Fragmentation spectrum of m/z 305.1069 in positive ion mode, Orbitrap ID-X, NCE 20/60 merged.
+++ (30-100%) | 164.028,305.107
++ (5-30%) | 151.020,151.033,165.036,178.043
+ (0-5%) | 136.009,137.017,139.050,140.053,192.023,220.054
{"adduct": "[M+H]+", "formula": "C14H16N4O2S", "smiles": "O=C(NC1CC1)C1CN(c2nc3cnccc3s2)CCO1"}
